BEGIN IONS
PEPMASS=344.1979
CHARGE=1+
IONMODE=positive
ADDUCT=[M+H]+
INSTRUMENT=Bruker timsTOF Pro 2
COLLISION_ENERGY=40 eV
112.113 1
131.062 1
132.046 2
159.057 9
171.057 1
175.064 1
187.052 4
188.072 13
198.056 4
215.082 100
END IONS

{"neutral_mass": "343.1896", "precursor_ion": "C19H26N3O3+", "fragments": "215.082 C12H11N2O2+; 198.056 C12H8NO2+; 187.052 C10H7N2O2+; 159.057 C9H7N2O+", "formula": "C19H25N3O3", "rdbe": "9", "groups": "alcohol; secondary amine; benzene ring; pyrazole", "smiles": "c1(CNCC2(O)CCCCC2)c[nH]nc1-c1ccc2c(c1)OCCO2"}
